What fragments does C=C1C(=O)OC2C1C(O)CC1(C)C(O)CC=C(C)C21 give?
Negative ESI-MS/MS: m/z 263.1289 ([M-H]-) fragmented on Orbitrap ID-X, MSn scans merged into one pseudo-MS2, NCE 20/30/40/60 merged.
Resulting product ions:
**above 30% of base peak** 201.1279 219.1381 263.1274
**5-30%** 185.0967 186.1046 189.1280 190.0994
**below 5%** 245.1169
